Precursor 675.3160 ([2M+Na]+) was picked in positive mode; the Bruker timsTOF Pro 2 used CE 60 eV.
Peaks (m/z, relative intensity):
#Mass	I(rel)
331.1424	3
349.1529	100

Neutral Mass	326.1630
Formula	C19H22N2O3
Fragments	349.1529 C19H22N2NaO3+
